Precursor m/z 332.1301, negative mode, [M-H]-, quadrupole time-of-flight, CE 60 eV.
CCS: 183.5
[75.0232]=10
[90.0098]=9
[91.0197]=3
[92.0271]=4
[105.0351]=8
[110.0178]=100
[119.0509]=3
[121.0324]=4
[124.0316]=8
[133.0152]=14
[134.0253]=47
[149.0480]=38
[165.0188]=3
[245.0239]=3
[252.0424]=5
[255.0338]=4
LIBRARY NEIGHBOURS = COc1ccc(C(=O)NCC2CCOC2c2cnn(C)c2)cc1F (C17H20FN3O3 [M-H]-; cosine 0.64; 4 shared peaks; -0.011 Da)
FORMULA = C18H20FNO4
FRAGMENTS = 149.0480 C8H7NO2-, 134.0253 C7H4NO2-, 133.0152 C7H3NO2-, 110.0178 C6H3FO-, 105.0351 C7H5O-, 92.0271 C6H4O-, 90.0098 C6H2O-, 75.0232 C6H3-
RDBE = 9
SMILES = C(=O)(NC(C)c1cc(OC)ccc1OC)c1ccc(OC)c(F)c1
